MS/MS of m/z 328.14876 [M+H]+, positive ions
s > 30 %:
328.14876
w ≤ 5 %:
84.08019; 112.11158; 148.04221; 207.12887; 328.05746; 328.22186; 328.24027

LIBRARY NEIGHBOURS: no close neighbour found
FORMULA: C15H22FN3O2S
SMILES: O=S(=O)(NCCN1CCN(c2ccc(F)cc2)CC1)C1CC1
INSTRUMENT: Orbitrap ID-X
COLLISION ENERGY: NCE 20
